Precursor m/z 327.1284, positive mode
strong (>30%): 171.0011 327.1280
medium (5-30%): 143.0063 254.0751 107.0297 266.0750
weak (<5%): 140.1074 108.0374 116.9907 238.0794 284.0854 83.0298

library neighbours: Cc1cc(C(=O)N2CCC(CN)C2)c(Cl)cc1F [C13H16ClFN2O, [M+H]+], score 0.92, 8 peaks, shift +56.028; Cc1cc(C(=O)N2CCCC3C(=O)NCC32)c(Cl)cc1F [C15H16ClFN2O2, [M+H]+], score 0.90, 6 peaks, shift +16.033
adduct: [M+H]+
formula: C16H20ClFN2O2
fragments: 254.0751 C13H14ClFNO+; 171.0011 C8H5ClFO+; 143.0063 C7H5ClF+
groups: amide; secondary amine; benzene ring; piperidine; morpholine; aryl fluoride; aryl chloride
smiles: Cc1ccc(C(=O)N2CCC3(CC2)CNCCO3)c(F)c1Cl
instrument: Bruker timsTOF Pro 2
collision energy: 20/40/60 eV combined
ccs: 175.7
